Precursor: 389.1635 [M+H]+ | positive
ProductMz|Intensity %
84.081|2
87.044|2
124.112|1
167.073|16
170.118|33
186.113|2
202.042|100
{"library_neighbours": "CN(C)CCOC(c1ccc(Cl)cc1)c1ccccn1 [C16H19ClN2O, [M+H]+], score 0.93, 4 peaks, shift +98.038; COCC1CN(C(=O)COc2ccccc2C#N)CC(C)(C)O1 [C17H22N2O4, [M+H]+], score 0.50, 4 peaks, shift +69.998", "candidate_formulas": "C18H26ClFN2O4 (-0.7 ppm), C21H25ClN2O3 (+2.2 ppm), C20H30Cl2O3 (-2.5 ppm), C15H27ClF2N2O5 (-3.7 ppm); 56 CHNOPSFCl formulas within 5 ppm", "formula": "C21H25ClN2O3", "fragments": "202.042 C12H9ClN+, 170.118 C9H16NO2+, 167.073 C12H9N+", "groups": "carboxylic acid; tertiary amine; benzene ring; pyridine; piperidine; aryl chloride", "name": "Bepotastine", "smiles": "O=C(O)CCCN1CCC(OC(c2ccc(Cl)cc2)c2ccccn2)CC1", "instrument": "Orbitrap ID-X", "collision_energy": "30% (normalized)"}
